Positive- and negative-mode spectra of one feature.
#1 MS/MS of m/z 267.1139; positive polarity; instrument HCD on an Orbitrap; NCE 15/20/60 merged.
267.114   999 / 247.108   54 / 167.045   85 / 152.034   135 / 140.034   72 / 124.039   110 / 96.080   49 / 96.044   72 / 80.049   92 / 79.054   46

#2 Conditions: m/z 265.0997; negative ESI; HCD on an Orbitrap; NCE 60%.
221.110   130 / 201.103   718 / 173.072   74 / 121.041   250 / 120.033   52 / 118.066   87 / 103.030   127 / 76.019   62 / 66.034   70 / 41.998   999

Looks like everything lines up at 266.1066 from 267.1139 as [M+H]+, 266.1070 from 265.0997 as [M-H]- neutral.
Formula: C13H15FN2O3
Fragments: from the [M-H]- precursor, 221.110 C12H14FN2O-, 201.103 C12H13N2O-, 121.041 C6H5N2O-, 103.030 C6H3N2-, 41.998 CNO-
Smiles: O=C(O)c1cncc(C(=O)NC2CCCCC2F)c1
